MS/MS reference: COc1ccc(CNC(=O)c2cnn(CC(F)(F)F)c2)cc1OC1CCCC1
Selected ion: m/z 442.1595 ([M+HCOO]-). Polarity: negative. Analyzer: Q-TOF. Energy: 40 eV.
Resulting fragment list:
109.020, 34 | 109.022, 62 | 149.029, 14 | 149.034, 41 | 312.059, 12 | 327.082, 19 | 396.151, 100
